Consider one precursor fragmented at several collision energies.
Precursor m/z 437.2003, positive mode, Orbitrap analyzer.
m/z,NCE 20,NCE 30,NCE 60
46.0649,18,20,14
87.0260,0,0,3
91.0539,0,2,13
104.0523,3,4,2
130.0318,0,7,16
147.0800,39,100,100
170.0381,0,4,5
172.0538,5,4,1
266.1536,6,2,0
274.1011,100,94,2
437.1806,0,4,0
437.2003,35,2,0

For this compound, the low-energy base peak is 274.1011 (C14H16N3OS+) and the high-energy base peak is 147.0800 (C10H11O+).
ADDUCT	[M+H]+
FRAGMENTS	274.1011 C14H16N3OS+; 147.0800 C10H11O+; 91.0539 C7H7+
FORMULA	C24H28N4O2S
SMILES	CC(C)c1ccc(C(=O)NC(Cc2ccccc2)c2nnc(N3CCSCC3)o2)cc1
